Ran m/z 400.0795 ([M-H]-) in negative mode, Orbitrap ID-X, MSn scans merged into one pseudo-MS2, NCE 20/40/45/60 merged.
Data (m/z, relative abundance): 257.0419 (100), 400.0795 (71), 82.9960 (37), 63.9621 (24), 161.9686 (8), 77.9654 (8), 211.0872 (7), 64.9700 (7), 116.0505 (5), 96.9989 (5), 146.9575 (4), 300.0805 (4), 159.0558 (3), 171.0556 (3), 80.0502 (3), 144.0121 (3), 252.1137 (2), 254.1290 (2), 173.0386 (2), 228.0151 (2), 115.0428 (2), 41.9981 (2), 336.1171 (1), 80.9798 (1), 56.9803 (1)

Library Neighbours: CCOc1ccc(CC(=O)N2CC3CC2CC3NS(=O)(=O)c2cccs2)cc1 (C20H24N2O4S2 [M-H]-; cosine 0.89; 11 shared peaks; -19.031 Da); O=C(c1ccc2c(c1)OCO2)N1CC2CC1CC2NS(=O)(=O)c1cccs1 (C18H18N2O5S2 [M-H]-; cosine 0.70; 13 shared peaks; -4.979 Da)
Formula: C19H19N3O3S2
Fragments: 257.0419 C10H13N2O2S2-, 82.9960 C4H3S-, 63.9621 O2S-
Smiles: O=C(c1ccc2cc[nH]c2c1)N1CC2CC1CC2NS(=O)(=O)c1cccs1
